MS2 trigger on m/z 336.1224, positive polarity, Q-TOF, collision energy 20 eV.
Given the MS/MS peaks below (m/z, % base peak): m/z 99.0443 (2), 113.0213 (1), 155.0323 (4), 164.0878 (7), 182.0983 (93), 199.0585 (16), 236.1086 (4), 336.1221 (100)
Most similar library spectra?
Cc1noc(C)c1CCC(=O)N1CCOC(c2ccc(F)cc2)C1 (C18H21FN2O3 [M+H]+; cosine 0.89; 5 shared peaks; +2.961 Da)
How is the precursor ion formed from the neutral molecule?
[M+H]+
Mass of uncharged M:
335.1145
What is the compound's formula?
C15H17F4NO3
What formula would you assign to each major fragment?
236.1086 C13H15FNO2+, 199.0585 C7H10F3O3+, 182.0983 C7H14F2NO2+, 164.0878 C7H12F2NO+, 155.0323 C5H6F3O2+
Write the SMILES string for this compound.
O=C(CCOCC(F)(F)F)N1CCOC(c2ccccc2F)C1
